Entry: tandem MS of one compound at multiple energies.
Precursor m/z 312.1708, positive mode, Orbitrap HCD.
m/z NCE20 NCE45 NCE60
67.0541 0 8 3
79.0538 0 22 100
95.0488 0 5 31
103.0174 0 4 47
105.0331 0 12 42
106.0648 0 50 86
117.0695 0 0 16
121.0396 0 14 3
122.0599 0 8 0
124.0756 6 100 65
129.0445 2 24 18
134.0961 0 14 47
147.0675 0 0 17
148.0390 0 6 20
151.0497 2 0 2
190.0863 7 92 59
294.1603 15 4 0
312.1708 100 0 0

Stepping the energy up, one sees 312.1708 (C18H22N3O2+) lose its lead to 79.0538 (C6H7+).
adduct	[M+H]+
fragments	294.1603 C18H20N3O+; 190.0863 C11H12NO2+; 148.0390 C8H6NO2+; 147.0675 C9H9NO+; 134.0961 C9H12N+; 129.0445 C8H5N2+; 106.0648 C7H8N+; 105.0331 C7H5O+
formula	C18H21N3O2
smiles	Cc1cc(C)nc(NC(=O)c2ccc(C(=O)NC(C)C)cc2)c1
